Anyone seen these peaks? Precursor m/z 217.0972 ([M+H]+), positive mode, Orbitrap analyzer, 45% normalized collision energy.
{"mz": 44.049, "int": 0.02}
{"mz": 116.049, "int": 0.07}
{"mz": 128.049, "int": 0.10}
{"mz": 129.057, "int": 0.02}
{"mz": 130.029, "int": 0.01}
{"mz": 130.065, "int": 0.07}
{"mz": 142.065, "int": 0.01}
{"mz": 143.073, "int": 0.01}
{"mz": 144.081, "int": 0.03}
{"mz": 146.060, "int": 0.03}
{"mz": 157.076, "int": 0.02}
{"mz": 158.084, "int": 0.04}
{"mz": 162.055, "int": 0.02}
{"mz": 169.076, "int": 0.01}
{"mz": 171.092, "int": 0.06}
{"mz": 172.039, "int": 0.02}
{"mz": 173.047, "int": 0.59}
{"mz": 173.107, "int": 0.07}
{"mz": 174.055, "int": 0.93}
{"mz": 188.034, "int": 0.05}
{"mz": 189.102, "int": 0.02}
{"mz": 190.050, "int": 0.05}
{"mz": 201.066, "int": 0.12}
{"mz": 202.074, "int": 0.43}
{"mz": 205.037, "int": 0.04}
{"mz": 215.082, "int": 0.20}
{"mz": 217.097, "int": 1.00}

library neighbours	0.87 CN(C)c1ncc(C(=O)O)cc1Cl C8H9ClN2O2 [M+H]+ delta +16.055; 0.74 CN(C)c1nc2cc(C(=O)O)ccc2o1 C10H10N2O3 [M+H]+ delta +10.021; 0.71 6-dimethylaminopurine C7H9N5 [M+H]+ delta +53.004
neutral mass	216.0899
formula	C12H12N2O2
rdbe	8
smiles	CN(C)c1cc(C(=O)O)c2ccccc2n1
